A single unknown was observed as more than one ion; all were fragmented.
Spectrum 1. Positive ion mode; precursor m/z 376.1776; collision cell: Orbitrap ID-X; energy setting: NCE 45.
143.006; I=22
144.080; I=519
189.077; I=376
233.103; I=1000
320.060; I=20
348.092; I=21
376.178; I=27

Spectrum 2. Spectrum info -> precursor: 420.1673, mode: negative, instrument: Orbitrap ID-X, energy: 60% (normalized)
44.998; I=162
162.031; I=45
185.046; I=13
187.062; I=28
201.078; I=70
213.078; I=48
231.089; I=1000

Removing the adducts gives 375.1703 from 376.1776 as [M+H]+, 375.1691 from 420.1673 as [M+HCOO]-.
Question: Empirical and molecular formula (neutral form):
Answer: C21H21N5O2
Question: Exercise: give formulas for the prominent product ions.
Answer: from the [M+H]+ precursor, 233.103 C11H13N4O2+, 189.077 C9H9N4O+, 144.080 C10H10N+
Question: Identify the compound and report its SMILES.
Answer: O=c1c2cnc(N3CCOCC3)nc2ccn1CCc1c[nH]c2ccccc12
